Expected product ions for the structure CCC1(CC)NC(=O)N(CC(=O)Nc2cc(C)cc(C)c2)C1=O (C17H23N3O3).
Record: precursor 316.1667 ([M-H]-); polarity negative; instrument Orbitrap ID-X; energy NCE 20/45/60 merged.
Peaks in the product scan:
| m/z | rel. int. |
|---|---|
| 41.9980 | 36 |
| 108.0082 | 3 |
| 120.0809 | 21 |
| 125.0346 | 22 |
| 155.0813 | 11 |
| 169.0969 | 3 |
| 175.0863 | 5 |
| 177.1019 | 20 |
| 203.0810 | 9 |
| 272.1021 | 25 |
| 287.1257 | 8 |
| 316.1645 | 100 |
